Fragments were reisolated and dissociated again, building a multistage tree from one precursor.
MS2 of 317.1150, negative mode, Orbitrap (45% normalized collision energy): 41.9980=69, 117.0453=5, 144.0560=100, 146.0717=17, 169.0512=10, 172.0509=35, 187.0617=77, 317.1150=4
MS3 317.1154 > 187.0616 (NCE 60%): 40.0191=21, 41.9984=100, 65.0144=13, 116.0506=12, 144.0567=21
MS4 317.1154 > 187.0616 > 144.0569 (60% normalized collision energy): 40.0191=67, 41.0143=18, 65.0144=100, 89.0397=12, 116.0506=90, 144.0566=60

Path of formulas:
C17H13N6O- -(C8H6N2)-> C9H7N4O- -(CHNO)-> C8H6N3-
How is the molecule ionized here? [M-H]-
Formula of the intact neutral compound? C17H14N6O
Structure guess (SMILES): n1[nH]c(C(=O)NCc2nc3ccccc3[nH]2)cc1-c1ccncc1
